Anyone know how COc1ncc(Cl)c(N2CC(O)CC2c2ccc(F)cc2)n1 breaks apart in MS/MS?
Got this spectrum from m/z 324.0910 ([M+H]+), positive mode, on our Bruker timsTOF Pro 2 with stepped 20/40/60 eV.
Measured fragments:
• (324.0912,100)
• (306.0809,47)
• (289.0574,6)
• (202.0388,97)
• (173.0344,9)
• (160.0269,12)
• (147.0614,7)
• (146.0531,13)
• (145.0180,11)
• (144.0086,6)
• (143.0012,11)
• (128.9859,9)
• (127.0565,10)
• (116.0141,7)
• (115.0071,6)
• (83.0248,6)
CCS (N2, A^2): 167.8
